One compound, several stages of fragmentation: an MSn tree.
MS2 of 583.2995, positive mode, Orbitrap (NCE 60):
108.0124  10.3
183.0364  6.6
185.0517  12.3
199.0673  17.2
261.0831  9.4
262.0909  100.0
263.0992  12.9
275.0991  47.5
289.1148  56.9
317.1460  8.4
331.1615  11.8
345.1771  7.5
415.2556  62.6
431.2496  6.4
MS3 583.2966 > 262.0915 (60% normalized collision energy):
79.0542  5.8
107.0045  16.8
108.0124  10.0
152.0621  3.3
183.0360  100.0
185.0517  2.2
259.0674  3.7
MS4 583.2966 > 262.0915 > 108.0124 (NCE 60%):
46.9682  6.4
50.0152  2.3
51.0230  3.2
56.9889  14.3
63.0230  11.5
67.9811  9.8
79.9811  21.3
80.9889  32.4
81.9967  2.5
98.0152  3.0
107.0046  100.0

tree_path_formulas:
C37H44O4P+ -(C19H29O4)-> C18H15P+
1. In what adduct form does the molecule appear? [M]+
2. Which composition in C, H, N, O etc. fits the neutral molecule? C37H44O4P+
3. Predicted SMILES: c1cc(O)c(OC)cc1C(=O)OCCCCCCCCCCC[P+](c1ccccc1)(c1ccccc1)c1ccccc1
